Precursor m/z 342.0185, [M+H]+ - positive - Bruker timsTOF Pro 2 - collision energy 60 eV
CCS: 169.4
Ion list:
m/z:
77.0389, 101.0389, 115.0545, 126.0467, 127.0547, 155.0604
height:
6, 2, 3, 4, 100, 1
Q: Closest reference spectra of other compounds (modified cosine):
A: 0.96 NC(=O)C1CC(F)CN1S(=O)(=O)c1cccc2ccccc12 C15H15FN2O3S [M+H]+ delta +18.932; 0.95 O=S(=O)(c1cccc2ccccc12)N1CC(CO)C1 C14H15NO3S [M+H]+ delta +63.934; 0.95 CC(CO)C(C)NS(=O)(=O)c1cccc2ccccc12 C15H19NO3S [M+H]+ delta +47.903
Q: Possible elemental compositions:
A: C7H8F5N3O5S (+2.2 ppm), C13H9F2N3O2S2 (+2.3 ppm), C14H10Cl2FN3O2 (-6.4 ppm), C15H4FN3O6 (+8.2 ppm), C10H5F2N7O3S (-8.9 ppm); 106 CHNOPSFCl formulas within 10 ppm
Q: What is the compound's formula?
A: C13H9F2N3O2S2
Q: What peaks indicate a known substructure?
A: 77.0389 = phenyl
Q: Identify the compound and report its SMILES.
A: O=S(=O)(Nc1nnc(C(F)F)s1)c1cccc2ccccc12
